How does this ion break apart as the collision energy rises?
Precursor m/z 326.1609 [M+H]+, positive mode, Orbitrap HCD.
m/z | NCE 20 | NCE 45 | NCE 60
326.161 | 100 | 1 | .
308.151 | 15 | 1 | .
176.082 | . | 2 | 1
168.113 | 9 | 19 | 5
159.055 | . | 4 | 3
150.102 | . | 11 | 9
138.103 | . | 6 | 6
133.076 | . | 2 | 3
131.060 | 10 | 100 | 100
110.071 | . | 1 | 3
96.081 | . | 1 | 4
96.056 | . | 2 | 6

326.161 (C17H20N5O2+) is most intense at low collision energy but is overtaken by 131.060 (C8H7N2+) at high collision energy.
Q: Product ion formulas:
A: 308.151 C17H18N5O+; 168.113 C8H14N3O+; 150.102 C8H12N3+; 131.060 C8H7N2+
Q: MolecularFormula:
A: C17H19N5O2
Q: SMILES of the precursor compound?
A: O=C(Cc1ccc2cn[nH]c2c1)Nc1cc(C2CCOCC2)[nH]n1
